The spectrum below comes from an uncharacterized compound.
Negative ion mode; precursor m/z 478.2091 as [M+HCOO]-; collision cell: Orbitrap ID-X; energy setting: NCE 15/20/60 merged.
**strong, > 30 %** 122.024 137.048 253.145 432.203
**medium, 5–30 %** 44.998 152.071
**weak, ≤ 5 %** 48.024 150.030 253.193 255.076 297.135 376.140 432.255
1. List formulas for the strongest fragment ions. 432.203 C24H26N5O3-, 376.140 C20H18N5O3-, 253.145 C15H17N4-
2. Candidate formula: C24H27N5O3
3. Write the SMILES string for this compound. COc1ccc(NC(=O)Nc2cccc(-c3ccc(N4CCCCC4)nn3)c2)c(OC)c1
4. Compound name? 3-(2,4-DIMETHOXYPHENYL)-1-{3-[6-(PIPERIDIN-1-YL)PYRIDAZIN-3-YL]PHENYL}UREA
